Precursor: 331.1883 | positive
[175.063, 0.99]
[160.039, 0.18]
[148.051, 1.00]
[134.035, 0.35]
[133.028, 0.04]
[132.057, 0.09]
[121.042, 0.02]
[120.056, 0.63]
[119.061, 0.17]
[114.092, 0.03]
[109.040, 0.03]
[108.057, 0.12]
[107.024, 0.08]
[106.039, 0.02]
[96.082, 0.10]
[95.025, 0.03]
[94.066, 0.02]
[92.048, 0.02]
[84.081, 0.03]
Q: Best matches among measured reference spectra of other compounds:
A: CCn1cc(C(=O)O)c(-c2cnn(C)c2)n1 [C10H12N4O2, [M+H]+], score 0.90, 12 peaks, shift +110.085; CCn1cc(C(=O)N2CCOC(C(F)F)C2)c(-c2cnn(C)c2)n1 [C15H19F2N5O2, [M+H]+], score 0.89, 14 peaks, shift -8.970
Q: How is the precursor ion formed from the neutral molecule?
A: [M+H]+
Q: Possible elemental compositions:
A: C16H22N6O2 (+1.8 ppm), C10H24F2N6O4 (-5.1 ppm), C9H27FN8S2 (+7.9 ppm); 38 CHNOPSFCl formulas within 10 ppm
Q: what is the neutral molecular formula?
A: C16H22N6O2
Q: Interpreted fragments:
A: 175.063 C8H7N4O+; 148.051 C7H6N3O+; 134.035 C6H4N3O+; 132.057 C7H6N3+; 120.056 C6H6N3+; 119.061 C7H7N2+; 108.057 C5H6N3+; 96.082 C6H10N+
Q: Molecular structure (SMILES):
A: O1CCN(C(=O)c2c[nH]nc2-c2cnn(C)c2)C2CN(C)CCC12
Q: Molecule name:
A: 1'-methyl-4-{6-methyl-octahydro-2H-pyrido[4,3-b][1,4]oxazine-4-carbonyl}-1H,1'H-3,4'-bipyrazole
Q: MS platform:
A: Bruker timsTOF Pro 2
Q: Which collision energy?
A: 60 eV
Q: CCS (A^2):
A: 183.3
